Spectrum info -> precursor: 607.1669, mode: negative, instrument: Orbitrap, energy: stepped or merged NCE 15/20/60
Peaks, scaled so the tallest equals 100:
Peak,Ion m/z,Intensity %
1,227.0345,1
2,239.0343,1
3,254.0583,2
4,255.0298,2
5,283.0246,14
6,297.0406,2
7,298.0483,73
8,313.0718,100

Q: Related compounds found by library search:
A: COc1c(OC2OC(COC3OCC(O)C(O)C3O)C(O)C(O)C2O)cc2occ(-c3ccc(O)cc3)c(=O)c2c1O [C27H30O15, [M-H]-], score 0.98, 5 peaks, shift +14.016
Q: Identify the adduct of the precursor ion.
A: [M-H]-
Q: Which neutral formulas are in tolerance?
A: C28H32O15 (+0.1 ppm), C29H34ClFN2O7S (-2.9 ppm), C21H31F6N6O4PS (-4.5 ppm); 466 CHNOPSFCl formulas within 5 ppm
Q: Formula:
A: C28H32O15
Q: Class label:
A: Isoflavonoids
Q: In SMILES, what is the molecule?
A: COc1ccc(-c2coc3cc(OC4OC(COC5OCC(O)C(O)C5O)C(O)C(O)C4O)c(OC)c(O)c3c2=O)cc1
Q: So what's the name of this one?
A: Kakkalide
Q: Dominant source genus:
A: Pueraria
